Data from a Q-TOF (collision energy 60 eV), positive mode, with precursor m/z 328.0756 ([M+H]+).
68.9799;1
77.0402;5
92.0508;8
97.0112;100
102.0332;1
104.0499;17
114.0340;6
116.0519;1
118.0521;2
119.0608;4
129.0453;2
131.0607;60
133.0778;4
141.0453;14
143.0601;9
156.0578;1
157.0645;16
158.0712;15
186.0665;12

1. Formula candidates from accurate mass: C24H9NO (-0.3 ppm), C16H13N3O3S (+1.7 ppm), C12H13N3O8 (-5.9 ppm), C9H10FN9O2S (+6.4 ppm); 76 CHNOPSFCl formulas within 10 ppm
2. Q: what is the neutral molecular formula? C16H13N3O3S
3. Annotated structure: O=C(Cc1cccs1)Nc1ccccc1-n1ccc(C(=O)O)n1
